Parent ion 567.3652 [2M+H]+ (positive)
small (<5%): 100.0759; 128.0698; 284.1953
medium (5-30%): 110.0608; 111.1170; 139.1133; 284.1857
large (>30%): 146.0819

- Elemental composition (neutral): C15H25NO4
- Note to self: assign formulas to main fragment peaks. 284.1857 C15H26NO4+; 146.0819 C6H12NO3+; 139.1133 C9H15O+; 128.0698 C6H10NO2+; 111.1170 C8H15+; 110.0608 C6H8NO+; 100.0759 C5H10NO+
- SMILES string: O=C(CC1CCCCCC1)N1CCC(O)(C(=O)O)CC1
- Name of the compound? 1-(2-cycloheptylacetyl)-4-hydroxypiperidine-4-carboxylic acid
- Instrument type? Bruker timsTOF Pro 2
- Energy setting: 60 eV
- Collision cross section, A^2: 247.0
